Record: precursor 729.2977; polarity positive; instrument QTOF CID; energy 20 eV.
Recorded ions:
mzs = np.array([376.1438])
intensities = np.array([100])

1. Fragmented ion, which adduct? [2M+Na]+
2. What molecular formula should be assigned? C20H20FN3O2
3. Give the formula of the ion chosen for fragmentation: C40H40F2N6NaO4+
